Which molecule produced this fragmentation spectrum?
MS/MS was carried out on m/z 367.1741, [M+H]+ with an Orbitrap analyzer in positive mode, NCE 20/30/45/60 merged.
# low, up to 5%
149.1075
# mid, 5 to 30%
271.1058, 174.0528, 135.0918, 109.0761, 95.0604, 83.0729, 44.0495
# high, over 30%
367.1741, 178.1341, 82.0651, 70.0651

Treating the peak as [M+H]+ leaves a neutral of 367.1741 - 1.0073 = 366.1668 Da.
Of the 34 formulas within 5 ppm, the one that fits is C18H21F3N4O (+0.2 ppm, RDBE 9).
Fragment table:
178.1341 C10H16N3+, loss of C8H6F3NO
109.0761 C6H9N2+, loss of C12H13F3N2O
95.0604 C5H7N2+, loss of C13H15F3N2O
82.0651 C5H8N+, loss of C13H14F3N3O
70.0651 C4H8N+, loss of C14H14F3N3O
Fragment-to-structure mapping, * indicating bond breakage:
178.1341 *CN1CCCC(c2ccnn2C)C1
95.0604 *C(*)c1ccnn1C
82.0651 *C1CCCN(*)C1
Solution: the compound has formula C18H21F3N4O and SMILES FC(F)(F)c1cccc(NC(=O)CN2CCCC(c3ccnn3C)C2)c1.
